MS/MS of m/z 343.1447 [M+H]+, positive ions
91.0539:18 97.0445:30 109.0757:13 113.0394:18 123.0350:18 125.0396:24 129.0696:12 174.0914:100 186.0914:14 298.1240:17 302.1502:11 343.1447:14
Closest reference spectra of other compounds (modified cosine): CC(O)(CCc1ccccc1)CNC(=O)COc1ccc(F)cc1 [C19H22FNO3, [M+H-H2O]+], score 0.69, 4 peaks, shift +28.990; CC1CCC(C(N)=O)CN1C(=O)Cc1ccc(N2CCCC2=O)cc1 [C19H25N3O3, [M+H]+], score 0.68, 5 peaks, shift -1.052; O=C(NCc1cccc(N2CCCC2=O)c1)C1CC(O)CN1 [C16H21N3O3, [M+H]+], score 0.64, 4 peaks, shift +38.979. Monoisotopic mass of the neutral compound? 342.1380. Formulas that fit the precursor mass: C9H17F3N8O3 (-0.4 ppm), C17H21F3N2S (-1.0 ppm), C19H19FN2O3 (-1.6 ppm), C14H19F5N2O2 (+2.2 ppm), C9H20ClF5N6 (+4.7 ppm); 36 CHNOPSFCl formulas within 5 ppm. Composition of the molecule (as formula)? C19H19FN2O3. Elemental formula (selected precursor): C19H20FN2O3+. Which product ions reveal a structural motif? 91.0539 = benzyl/tropylium. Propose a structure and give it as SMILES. O=C(COc1ccc(F)cc1)NC1CCC(=O)NC1c1ccccc1. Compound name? rac-2-(4-fluorophenoxy)-N-[(2R,3S)-6-oxo-2-phenylpiperidin-3-yl]acetamide. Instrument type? Orbitrap ID-X. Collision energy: merged NCE 15/20/60.
